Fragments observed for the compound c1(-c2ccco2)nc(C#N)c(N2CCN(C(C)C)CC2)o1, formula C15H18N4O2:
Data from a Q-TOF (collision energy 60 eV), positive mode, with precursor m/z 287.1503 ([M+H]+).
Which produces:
Product m/z, relative abundance
131.025, 100
95.014, 17
149.083, 14
134.062, 11
106.030, 9
94.030, 8
105.046, 8
132.057, 7
Collision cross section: 172.4
